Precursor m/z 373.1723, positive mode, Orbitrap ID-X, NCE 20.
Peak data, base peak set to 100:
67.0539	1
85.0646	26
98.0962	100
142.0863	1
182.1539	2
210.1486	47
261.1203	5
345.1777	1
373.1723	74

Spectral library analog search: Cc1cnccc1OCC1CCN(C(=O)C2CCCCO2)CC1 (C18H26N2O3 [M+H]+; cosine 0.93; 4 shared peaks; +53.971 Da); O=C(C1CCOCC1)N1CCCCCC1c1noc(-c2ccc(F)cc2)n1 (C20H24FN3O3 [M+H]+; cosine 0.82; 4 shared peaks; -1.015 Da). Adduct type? [M+H]+. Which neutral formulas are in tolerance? C13H26F2N4O4S (+2.0 ppm), C16H20N8O3 (-2.2 ppm), C16H23ClF2N6 (+2.5 ppm), C18H23F3N2O3 (-2.8 ppm), C10H26Cl2N10O (-4.8 ppm); 41 CHNOPSFCl formulas within 5 ppm. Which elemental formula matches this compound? C18H23F3N2O3. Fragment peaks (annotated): 261.1203 C15H15F2N2+; 210.1486 C12H20NO2+; 98.0962 C6H12N+; 85.0646 C5H9O+. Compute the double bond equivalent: 7. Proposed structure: O=C(C1CCCCO1)N1CCC(COc2cccc(C(F)(F)F)n2)CC1.
